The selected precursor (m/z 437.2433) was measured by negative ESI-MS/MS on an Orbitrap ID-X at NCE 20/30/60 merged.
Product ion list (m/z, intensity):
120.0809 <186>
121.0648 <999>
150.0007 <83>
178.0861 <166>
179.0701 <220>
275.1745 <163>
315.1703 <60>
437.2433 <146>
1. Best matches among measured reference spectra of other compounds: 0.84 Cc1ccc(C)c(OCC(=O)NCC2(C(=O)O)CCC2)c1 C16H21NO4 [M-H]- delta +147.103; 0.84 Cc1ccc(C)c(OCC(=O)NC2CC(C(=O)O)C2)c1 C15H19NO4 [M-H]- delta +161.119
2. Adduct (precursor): [M-H]-
3. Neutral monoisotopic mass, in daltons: 438.2519
4. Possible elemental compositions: C20H43N2O2PS2 (+0.5 ppm), C16H35ClF4N6O (+2.0 ppm), C26H34N2O4 (-2.9 ppm), C23H44Cl2OS (+3.6 ppm), C22H38N4OS2 (+4.3 ppm); 42 CHNOPSFCl formulas within 5 ppm
5. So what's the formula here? C26H34N2O4
6. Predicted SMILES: Cc1ccc(C)c(OCC(=O)NC2CCCCC2NC(=O)COc2cc(C)ccc2C)c1
